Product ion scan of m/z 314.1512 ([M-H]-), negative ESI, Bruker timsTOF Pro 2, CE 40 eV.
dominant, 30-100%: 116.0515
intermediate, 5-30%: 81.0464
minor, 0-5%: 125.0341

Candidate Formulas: C17H21N3O3 (+0.6 ppm), C14H22FN3O4 (-3.0 ppm), C17H24ClF2N (+6.2 ppm); 34 CHNOPSFCl formulas within 10 ppm
Formula: C17H21N3O3
Fragments: 81.0464 C4H5N2-
Groups: amide; alcohol; benzene ring; pyrazole
Smiles: Cc1cc(C(=O)NCC2(O)CCOCC2)nn1-c1ccccc1
